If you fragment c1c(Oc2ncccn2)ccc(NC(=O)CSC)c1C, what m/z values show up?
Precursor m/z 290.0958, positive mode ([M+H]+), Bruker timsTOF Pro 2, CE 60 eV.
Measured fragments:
MZ | INTENSITY | Annotation
----- | ----- | -----
77.0397 | 69 | C6H5+
79.0554 | 30 | C6H7+
91.0551 | 45 | C7H7+
106.0661 | 100 | C7H8N+
118.0663 | 52 | C8H8N+
130.0659 | 26 | C9H8N+
144.0688 | 33 | C9H8N2+
144.0820 | 22 | 
145.0762 | 35 | C9H9N2+
157.0767 | 23 | C10H9N2+
159.0919 | 62 | C10H11N2+
185.0716 | 24 | C11H9N2O+
CCS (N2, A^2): 175.6
